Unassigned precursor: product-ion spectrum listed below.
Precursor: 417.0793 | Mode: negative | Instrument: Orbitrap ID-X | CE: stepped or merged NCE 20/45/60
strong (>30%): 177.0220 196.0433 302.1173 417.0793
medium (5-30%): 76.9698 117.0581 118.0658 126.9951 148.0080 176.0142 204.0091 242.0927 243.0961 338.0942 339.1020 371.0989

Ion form [M-H]-; neutral M computed as 417.0793 + 1.0073 = 418.0866.
Mass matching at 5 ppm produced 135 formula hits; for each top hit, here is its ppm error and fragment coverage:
C19H19ClN4O3S -0.2 ppm, 94%
C18H19N4O4PS +0.3 ppm, 94%
C11H23ClN6O5S2 +1.4 ppm, 94%
Equally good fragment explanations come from C19H19ClN4O3S and C18H19N4O4PS. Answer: C19H19ClN4O3S, with -0.2 ppm error and RDBE 12.
Interpretation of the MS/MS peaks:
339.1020 C18H16ClN4O-, loss of CH2O2S
338.0942 C18H15ClN4O-, loss of CH3O2S
302.1173 C18H14N4O-, loss of CH4ClO2S
196.0433 C9H10NO2S-, loss of C10H8ClN3O
118.0658 C8H8N-, loss of C11H10ClN3O3S
117.0581 C8H7N-, loss of C11H11ClN3O3S
76.9698 CHO2S-, loss of C18H17ClN4O
Parts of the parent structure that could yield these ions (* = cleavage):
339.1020 *Nc1cccc(C(C)NC(=O)c2cn[nH]c2-c2ccc(Cl)cc2)c1
338.0942 *Nc1cccc(C(C)NC(=O)c2cn[nH]c2-c2ccc(Cl)cc2)c1
302.1173 *Nc1cccc(C(C)NC(=O)c2cn[nH]c2-c2ccc(*)cc2)c1
196.0433 *C(C)c1cccc(NS(C)(=O)=O)c1
The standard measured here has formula C19H19ClN4O3S and structure C(=O)(NC(C)c1cccc(NS(C)(=O)=O)c1)c1cn[nH]c1-c1ccc(Cl)cc1.
